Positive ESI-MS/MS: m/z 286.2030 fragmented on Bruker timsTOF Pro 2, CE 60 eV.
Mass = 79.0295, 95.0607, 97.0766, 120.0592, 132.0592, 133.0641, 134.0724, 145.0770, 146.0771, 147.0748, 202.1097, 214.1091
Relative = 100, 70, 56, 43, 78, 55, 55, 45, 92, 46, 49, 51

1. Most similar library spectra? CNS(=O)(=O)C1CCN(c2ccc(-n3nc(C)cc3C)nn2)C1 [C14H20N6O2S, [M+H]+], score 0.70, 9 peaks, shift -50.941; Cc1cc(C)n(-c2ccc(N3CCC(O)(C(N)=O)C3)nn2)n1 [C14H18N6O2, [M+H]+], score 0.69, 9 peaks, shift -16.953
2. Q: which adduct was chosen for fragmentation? [M+H]+
3. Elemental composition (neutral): C16H23N5
4. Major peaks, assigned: 134.0724 C7H8N3+, 133.0641 C7H7N3+, 97.0766 C5H9N2+, 95.0607 C5H7N2+, 79.0295 C4H3N2+
5. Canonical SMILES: Cc1cc(C)n(-c2ccc(N3CCCC3C(C)C)nn2)n1
